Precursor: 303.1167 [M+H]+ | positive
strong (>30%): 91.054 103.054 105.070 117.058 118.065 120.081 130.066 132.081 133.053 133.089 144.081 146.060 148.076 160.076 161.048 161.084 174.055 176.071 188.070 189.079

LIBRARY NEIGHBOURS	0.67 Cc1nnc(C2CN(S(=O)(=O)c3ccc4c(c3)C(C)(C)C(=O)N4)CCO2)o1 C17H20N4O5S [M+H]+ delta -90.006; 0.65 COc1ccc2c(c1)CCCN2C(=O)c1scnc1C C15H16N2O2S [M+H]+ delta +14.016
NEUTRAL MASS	302.1089
CANDIDATE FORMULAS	C16H18N2O2S (+1.7 ppm), C14H20FO4P (+3.6 ppm), C11H24FO4PS (-7.5 ppm); 49 CHNOPSFCl formulas within 10 ppm
FORMULA	C16H18N2O2S
PRECURSOR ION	C16H19N2O2S+
RDBE	9
SMILES	c1cc(C)c2c(c1OC)N(C(=O)c1cnc(C)s1)CCC2
INSTRUMENT	Bruker timsTOF Pro 2
COLLISION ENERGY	60 eV
CCS	169.3
